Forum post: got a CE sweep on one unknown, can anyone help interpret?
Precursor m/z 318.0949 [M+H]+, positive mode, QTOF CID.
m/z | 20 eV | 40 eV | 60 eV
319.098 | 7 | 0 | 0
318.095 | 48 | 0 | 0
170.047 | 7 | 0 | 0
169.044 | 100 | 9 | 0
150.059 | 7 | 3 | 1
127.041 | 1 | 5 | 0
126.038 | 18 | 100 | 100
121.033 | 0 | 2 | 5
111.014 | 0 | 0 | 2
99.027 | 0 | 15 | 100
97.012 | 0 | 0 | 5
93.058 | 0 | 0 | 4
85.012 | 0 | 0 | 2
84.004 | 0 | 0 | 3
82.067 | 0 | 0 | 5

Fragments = 169.044 C7H9N2OS+, 126.038 C6H8NS+
Formula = C12H19N3O3S2
Smiles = CCc1cnc(CNC(=O)N2CCCS(=O)(=O)CC2)s1
